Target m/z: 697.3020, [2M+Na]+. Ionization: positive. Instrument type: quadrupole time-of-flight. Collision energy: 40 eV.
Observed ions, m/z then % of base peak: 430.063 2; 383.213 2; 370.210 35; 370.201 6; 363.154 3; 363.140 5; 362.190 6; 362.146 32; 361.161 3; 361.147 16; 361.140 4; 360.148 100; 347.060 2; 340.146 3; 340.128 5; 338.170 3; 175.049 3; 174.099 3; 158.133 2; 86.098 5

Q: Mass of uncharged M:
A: 337.1557
Q: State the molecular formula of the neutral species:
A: C17H24ClN3O2
Q: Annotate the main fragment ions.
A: 86.098 C5H12N+
Q: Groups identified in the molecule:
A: amide; secondary amine; benzene ring; piperidine; aryl chloride
Q: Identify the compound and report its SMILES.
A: CC1CCCN(C(=O)CNC(C)(C(N)=O)c2cccc(Cl)c2)C1
Q: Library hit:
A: 2-(3-chlorophenyl)-2-{[2-(3-methylpiperidin-1-yl)-2-oxoethyl]amino}propanamide
